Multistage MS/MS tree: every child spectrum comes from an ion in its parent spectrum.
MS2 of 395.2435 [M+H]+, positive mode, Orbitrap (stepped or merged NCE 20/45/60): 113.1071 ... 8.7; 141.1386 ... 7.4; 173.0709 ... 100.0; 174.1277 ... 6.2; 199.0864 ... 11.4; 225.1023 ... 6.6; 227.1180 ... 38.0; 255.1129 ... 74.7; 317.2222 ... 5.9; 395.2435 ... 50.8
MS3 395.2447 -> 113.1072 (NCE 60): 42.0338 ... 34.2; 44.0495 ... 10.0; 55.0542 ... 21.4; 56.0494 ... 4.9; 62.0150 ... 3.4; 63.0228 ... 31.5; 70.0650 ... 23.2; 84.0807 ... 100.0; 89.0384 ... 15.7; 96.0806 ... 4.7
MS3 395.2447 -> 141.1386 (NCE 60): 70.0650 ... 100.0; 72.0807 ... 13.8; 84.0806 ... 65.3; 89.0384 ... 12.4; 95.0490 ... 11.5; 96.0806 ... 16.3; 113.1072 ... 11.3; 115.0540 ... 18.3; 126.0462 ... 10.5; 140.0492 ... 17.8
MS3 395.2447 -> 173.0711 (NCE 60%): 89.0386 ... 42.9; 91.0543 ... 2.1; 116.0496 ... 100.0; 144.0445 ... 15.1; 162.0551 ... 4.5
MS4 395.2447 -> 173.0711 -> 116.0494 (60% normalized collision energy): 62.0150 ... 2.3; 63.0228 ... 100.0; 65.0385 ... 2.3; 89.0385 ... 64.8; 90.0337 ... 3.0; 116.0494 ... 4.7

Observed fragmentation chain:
C23H31N4O2+ -(C17H18N2O2)-> C6H13N2+
C23H31N4O2+ -(C15H14N2O2)-> C8H17N2+
C23H31N4O2+ -(C13H22N2O)-> C10H9N2O+ -(C2H3NO)-> C8H6N+
{"formula": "C23H30N4O2", "smiles": "O=C(C1CCN(c2ccc3cccc(O)c3n2)CC1)N1CCC(N2CCCC2)C1"}
